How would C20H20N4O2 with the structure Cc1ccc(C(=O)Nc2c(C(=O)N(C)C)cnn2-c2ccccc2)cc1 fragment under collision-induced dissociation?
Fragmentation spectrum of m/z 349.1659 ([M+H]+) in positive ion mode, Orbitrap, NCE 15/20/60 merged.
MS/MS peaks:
strong (over 30%): [119.0495	304.1080]
medium (5 to 30%): [46.0649	91.0544	109.0651]
